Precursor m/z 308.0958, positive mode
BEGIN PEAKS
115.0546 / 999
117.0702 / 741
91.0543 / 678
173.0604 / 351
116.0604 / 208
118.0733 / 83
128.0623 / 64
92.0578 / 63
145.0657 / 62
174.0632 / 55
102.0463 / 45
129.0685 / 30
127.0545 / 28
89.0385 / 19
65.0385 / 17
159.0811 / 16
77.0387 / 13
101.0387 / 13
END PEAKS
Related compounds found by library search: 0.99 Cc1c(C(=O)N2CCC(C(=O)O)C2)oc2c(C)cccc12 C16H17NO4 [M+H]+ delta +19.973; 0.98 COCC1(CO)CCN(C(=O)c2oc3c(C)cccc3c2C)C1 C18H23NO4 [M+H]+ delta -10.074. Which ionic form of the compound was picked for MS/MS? [M+H]+. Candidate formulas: C15H17NO4S (+2.3 ppm), C10H15ClF5N3 (+3.4 ppm), C19H9N5 (+8.9 ppm); 47 CHNOPSFCl formulas within 10 ppm. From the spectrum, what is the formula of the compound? C15H17NO4S. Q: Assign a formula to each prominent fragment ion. 173.0604 C11H9O2+; 145.0657 C10H9O+; 128.0623 C10H8+; 117.0702 C9H9+; 115.0546 C9H7+. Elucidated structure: Cc1ccc2c(C)c(C(=O)NC3CCS(=O)(=O)C3)oc2c1. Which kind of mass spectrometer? Bruker timsTOF Pro 2. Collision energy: 60 eV. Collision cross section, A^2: 170.9.
